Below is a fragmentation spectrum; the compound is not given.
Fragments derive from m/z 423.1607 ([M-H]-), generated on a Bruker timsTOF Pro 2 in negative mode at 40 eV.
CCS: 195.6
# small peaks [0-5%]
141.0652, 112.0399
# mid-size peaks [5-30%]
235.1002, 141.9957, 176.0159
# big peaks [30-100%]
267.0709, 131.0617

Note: [M-H]- assumed; M = 423.1607 + 1.0073 = 424.1680 Da.
Formula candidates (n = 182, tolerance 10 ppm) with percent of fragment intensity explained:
C21H24N6O2S -0.4 ppm, 100%
C20H26ClFN4O3 +0.5 ppm, 100%
C13H28N8O4S2 +1.1 ppm, 100%
C16H25ClN10S +1.6 ppm, 100%
Fragment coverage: C21H24N6O2S equals C13H28N8O4S2. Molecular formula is C21H24N6O2S (-0.4 ppm, RDBE 13).
Product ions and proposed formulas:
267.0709 C14H11N4S-, loss of C7H12N2O2
235.1002 C14H11N4-, loss of C7H12N2O2S
141.9957 C5H4NO2S-, loss of C16H19N5
Fragment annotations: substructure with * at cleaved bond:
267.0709 *Sc1nnc(-c2ccncc2)n1-c1ccccc1C
235.1002 *c1nnc(-c2ccncc2)n1-c1ccccc1C
141.9957 *SCC(=O)NC(C)C(*)=O
Assigned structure Cc1ccccc1-n1c(SCC(=O)NC(C)C(=O)N(C)C)nnc1-c1ccncc1; molecular formula C21H24N6O2S.
